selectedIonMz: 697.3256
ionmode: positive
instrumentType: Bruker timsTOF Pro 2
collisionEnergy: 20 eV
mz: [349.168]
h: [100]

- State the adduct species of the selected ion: [2M+H]+
- Which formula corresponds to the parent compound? C17H21FN4O3
